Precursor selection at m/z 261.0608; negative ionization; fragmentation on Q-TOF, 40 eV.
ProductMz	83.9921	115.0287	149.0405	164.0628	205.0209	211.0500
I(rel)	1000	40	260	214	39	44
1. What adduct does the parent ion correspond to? [M-H]-
2. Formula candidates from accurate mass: C11H15FO4S (+2.2 ppm), C12H11FN4S (-2.9 ppm), C10H18Cl2F2O (-8.4 ppm), C15H7FN4 (+9.9 ppm); 28 CHNOPSFCl formulas within 10 ppm
3. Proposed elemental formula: C12H11FN4S
4. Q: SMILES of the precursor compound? Cn1c(NCc2cscn2)nc2c(F)cccc21
5. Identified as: 4-fluoro-1-methyl-N-[(1,3-thiazol-4-yl)methyl]-1H-1,3-benzodiazol-2-amine
